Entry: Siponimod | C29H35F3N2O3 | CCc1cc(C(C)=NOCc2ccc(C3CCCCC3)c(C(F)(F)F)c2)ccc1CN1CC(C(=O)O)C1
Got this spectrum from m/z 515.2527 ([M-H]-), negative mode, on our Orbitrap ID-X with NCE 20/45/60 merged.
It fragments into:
71.0134 10, 171.0925 16, 189.1031 9, 217.1017 7, 227.1046 20, 237.1089 11, 243.1130 31, 515.2510 100
